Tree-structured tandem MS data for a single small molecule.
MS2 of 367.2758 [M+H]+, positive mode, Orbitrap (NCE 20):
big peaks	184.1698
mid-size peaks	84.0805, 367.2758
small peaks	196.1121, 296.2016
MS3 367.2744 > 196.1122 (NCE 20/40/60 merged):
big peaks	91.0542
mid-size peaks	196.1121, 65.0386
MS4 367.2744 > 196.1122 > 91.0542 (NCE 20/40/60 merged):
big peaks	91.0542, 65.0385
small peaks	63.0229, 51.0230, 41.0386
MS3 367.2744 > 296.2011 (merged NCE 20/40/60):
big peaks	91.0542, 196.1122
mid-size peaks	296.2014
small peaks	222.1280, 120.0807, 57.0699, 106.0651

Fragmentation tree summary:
C24H35N2O+ -(C10H21NO)-> C14H14N+ -(C7H7N)-> C7H7+
C24H35N2O+ -(C4H9N)-> C20H26NO+
What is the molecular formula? C24H34N2O
Enter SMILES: CC(C)COCC(CN(Cc1ccccc1)c1ccccc1)N1CCCC1
Name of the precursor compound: bepridil
